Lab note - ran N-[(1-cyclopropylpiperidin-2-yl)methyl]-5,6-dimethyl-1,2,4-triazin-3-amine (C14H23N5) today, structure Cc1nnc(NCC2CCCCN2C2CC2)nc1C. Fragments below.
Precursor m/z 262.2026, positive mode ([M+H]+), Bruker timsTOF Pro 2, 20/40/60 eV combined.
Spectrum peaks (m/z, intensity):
79.0541 9 C6H7+
81.0699 11 C6H9+
98.0965 6 C6H12N+
125.0828 6 C5H9N4+
137.0825 5 C6H9N4+
138.1282 41 C9H16N+
205.1453 6 C11H17N4+
262.2032 100 C14H24N5+
